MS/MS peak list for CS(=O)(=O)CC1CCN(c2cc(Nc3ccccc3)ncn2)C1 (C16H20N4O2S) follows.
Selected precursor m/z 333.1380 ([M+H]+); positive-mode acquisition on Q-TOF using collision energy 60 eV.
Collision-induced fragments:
93.0572 28 <C6H7N+>
117.0575 11
143.0608 25 <C9H7N2+>
169.0762 10
170.0725 14 <C10H8N3+>
171.0796 55
184.0868 16 <C11H10N3+>
185.0915 27
195.0918 8
198.1028 21 <C12H12N3+>
199.0983 100 <C11H11N4+>
211.0984 48 <C12H11N4+>
212.1066 15
213.1133 8 <C12H13N4+>
225.1138 30 <C13H13N4+>
239.1294 11 <C14H15N4+>
253.1448 37 <C15H17N4+>
